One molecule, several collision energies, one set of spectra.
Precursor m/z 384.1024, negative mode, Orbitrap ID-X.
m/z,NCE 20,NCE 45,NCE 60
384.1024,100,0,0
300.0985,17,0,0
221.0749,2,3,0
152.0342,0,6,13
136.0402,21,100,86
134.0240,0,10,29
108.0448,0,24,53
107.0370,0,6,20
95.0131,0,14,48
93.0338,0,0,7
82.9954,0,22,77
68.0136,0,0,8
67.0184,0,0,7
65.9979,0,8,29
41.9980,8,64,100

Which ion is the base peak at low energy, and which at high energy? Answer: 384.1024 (C19H18N3O4S-) and 41.9980 (CNO-), respectively.
adduct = [M-H]-
fragments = 300.0985 C15H14N3O4-; 152.0342 C7H6NO3-; 136.0402 C7H6NO2-; 134.0240 C7H4NO2-; 108.0448 C6H6NO-; 107.0370 C6H5NO-; 82.9954 C4H3S-; 41.9980 CNO-
formula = C19H19N3O4S
smiles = O=C(NC1CC2CC1N(C(=O)Nc1ccc3c(c1)OCO3)C2)c1cccs1
